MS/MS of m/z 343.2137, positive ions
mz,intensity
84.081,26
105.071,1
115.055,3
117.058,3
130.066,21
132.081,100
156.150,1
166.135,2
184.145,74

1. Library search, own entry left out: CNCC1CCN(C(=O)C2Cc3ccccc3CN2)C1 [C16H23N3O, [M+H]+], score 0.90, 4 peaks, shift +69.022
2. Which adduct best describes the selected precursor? [M+H]+
3. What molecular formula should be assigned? C19H26N4O2
4. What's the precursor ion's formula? C19H27N4O2+
5. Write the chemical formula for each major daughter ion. 184.145 C9H18N3O+, 132.081 C9H10N+, 84.081 C5H10N+
6. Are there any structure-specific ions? 84.081 = tetrahydropyridinium (piperidine type)
7. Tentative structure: O=C(C1Cc2ccccc2CN1)N1CCCC(N2CCNCC2=O)C1
8. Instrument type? Bruker timsTOF Pro 2
9. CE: 40 eV
10. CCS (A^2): 181.7
